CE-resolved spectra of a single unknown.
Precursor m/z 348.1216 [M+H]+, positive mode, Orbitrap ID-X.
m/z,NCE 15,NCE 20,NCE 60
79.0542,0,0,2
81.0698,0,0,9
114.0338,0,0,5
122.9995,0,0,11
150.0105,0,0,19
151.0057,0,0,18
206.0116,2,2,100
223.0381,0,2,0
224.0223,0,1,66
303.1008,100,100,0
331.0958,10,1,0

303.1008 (C15H16ClN4O+) rules the low-energy spectrum, and 206.0116 (C9H5ClN3O+) rules the high-energy one.
Major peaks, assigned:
331.0958 C16H16ClN4O2+, 303.1008 C15H16ClN4O+, 206.0116 C9H5ClN3O+
Give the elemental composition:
C16H18ClN5O2
Proposed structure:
NC(=O)C1(NC(=O)c2cnn(-c3ccc(Cl)cc3)n2)CCCCC1
